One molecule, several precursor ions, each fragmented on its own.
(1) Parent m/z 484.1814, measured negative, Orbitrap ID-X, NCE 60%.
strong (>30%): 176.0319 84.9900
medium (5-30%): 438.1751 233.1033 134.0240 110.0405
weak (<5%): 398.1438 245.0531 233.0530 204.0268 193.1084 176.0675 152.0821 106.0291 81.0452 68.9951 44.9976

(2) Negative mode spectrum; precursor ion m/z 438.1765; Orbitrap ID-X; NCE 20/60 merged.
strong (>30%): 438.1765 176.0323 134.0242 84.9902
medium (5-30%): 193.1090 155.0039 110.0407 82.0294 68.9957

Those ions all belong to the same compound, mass 439.1832 from 484.1814 as [M+HCOO]-; 439.1838 from 438.1765 as [M-H]-.
Formula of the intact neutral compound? C20H24F3N5O3
Main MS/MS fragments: from the [M+HCOO]- precursor, 438.1751 C20H23F3N5O3-; 233.1033 C11H13N4O2-; 84.9900 CF3O-
Structure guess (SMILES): C(F)(F)(F)Oc1ccc(NC(=O)CN2CCC(c3nn(C)c(=O)n3C3CC3)CC2)cc1
